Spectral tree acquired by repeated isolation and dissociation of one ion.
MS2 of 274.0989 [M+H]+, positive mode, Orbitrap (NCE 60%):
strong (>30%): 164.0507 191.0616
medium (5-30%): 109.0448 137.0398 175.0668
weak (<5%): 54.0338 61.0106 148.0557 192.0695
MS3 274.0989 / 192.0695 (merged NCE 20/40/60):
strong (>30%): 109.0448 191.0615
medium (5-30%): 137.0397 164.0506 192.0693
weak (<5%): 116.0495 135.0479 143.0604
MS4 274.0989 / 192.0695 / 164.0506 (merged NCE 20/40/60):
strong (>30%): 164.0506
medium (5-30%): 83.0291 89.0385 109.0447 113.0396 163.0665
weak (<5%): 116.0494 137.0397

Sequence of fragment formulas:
C14H13FN3O2+, minus C4H4NO gives C10H9FN2O+, minus CH2N gives C9H7FNO+
FORMULA	C14H12FN3O2
SMILES	O(Cc1ccon1)c1cc(F)ccc1-c1ccnn1C
